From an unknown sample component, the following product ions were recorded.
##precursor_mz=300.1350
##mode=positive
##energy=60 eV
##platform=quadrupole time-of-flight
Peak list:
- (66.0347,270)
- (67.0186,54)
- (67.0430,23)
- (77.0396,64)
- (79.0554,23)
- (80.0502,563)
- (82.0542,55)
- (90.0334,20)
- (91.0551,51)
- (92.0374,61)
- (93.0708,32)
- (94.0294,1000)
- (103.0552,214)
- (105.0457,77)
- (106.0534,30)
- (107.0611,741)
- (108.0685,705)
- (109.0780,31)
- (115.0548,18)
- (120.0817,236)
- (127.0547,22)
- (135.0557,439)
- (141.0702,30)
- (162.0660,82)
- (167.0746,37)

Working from [M+H]+: M = 300.1350 - 1.0073 = 299.1277 Da.
Formula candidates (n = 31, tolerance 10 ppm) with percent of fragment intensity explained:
C16H17N3O3 +2.4 ppm, 100%
C10H18N7O2P +5.9 ppm, 100%
C9H14FN9O2 +7.6 ppm, 100%
Equal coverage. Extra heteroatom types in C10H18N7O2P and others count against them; C16H17N3O3 stands (+2.4 ppm, RDBE 10).
Formulas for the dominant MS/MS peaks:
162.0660 C8H8N3O+, loss of C8H10O2
135.0557 C7H7N2O+, loss of C9H11NO2
120.0817 C8H10N+, loss of C8H8N2O3; phenylalanine immonium
108.0685 C6H8N2+, loss of C10H10NO3
107.0611 C6H7N2+, loss of C10H11NO3
105.0457 C6H5N2+, loss of C10H13NO3
103.0552 C8H7+, loss of C8H11N3O3
Matched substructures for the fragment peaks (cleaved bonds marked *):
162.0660 *C(*)NC(=O)c1cnc(C)nc1C
135.0557 *C(=O)c1cnc(C)nc1C
120.0817 *NC(*)Cc1ccccc1
108.0685 *c1cnc(C)nc1C
Hit: (2R)-2-[(2,4-dimethylpyrimidin-5-yl)formamido]-3-phenylpropanoic acid, C16H17N3O3, Cc1ncc(C(=O)NC(Cc2ccccc2)C(=O)O)c(C)n1
